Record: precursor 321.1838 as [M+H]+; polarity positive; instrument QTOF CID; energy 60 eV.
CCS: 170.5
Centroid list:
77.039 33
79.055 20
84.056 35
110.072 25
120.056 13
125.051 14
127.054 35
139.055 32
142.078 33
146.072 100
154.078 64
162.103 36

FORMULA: C15H21FN6O
GROUPS: alcohol; aniline nitrogen; pyrimidine; aryl fluoride
SMILES: CCc1ncnc(NCC2CC(c3nncn3C)CC2O)c1F
